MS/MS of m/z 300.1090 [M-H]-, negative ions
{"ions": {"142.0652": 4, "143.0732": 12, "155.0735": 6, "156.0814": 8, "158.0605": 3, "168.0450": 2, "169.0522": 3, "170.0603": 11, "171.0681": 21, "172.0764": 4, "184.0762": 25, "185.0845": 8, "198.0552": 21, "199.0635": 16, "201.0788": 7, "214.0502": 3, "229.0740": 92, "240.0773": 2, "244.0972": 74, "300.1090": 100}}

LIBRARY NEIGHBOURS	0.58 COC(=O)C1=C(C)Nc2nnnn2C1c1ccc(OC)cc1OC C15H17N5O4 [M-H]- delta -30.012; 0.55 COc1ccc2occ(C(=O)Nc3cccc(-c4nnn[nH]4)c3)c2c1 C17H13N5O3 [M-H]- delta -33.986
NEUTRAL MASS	301.1175
FORMULA	C14H15N5O3
FRAGMENTS	198.0552 C12H8NO2-, 184.0762 C12H10NO-, 170.0603 C11H8NO-, 156.0814 C11H10N-, 143.0732 C10H9N-
SMILES	COC(=O)C1=C(C)Nc2nnnn2C1c1cccc(OC)c1
INSTRUMENT	Orbitrap ID-X
COLLISION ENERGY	merged NCE 20/30/60
